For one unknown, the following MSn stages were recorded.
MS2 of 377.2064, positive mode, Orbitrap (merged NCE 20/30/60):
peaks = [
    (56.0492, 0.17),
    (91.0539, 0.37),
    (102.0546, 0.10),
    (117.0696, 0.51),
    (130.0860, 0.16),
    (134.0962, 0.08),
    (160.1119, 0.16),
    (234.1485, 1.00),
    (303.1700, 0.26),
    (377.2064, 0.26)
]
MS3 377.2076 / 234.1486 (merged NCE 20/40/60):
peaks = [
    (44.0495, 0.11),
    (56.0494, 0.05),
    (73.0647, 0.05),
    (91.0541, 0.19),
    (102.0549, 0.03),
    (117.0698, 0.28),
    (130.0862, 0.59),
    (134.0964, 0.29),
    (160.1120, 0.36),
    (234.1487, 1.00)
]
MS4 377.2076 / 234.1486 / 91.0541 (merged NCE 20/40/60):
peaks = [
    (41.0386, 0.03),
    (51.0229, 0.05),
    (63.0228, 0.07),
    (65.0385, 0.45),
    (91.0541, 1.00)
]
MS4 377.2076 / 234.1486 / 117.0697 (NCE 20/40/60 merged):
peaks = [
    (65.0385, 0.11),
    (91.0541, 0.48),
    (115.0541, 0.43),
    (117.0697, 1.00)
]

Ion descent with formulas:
C20H29N2O5+, minus C6H9NO3 gives C14H20NO2+, minus C7H13NO2 gives C7H7+
C20H29N2O5+, minus C6H9NO3 gives C14H20NO2+, minus C5H11NO2 gives C9H9+
adduct	[M+H]+
formula	C20H28N2O5
smiles	CCOC(=O)C(CCc1ccccc1)NC(C)C(=O)N1CCCC1C(=O)O
name	enalapril
